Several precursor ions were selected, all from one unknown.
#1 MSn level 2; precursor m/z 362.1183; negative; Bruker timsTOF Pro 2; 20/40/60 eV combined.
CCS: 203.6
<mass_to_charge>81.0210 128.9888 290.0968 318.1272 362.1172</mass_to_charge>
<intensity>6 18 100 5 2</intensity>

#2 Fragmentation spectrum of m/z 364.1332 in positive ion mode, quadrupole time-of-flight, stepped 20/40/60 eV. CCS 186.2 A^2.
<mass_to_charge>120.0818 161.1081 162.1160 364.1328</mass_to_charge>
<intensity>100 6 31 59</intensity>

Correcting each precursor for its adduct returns 363.1256 from 362.1183 as [M-H]-, 363.1259 from 364.1332 as [M+H]+.
What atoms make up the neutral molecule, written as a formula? C17H21N3O4S. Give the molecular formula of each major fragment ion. from the [M+H]+ precursor, 162.1160 C10H14N2+, 161.1081 C10H13N2+, 120.0818 C8H10N+. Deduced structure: CCn1cc(S(=O)(=O)N2CCN(c3ccccc3)CC2)cc1C(=O)O.
